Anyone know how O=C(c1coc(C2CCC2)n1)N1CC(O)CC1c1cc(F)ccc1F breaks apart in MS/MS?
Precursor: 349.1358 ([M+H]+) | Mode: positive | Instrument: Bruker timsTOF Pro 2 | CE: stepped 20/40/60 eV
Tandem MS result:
large (over 30%): [150.056; 209.092 [C10H13N2O3+]; 331.125 [C18H17F2N2O2+]]
medium (5 to 30%): [313.114 [C18H15F2N2O+]; 314.099 [C18H14F2NO2+]; 349.136 [C18H19F2N2O3+]]
small (up to 5%): [94.066; 122.024 [C6H4NO2+]; 122.061; 164.044 [C10H6F2+]; 167.081 [C8H11N2O2+]; 168.066]
Collision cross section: 179.6
